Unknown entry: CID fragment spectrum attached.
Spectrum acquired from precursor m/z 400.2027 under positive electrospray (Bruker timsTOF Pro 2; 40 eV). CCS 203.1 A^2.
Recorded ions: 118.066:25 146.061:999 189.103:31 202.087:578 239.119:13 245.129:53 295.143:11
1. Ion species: [M+H]+
2. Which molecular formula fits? C25H25N3O2
3. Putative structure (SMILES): CCC(=O)N1CCc2cc(C(=O)N3CCn4cccc4C3c3ccccc3)ccc21
4. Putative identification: 1-(5-{1-phenyl-1H,2H,3H,4H-pyrrolo[1,2-a]pyrazine-2-carbonyl}-2,3-dihydro-1H-indol-1-yl)propan-1-one
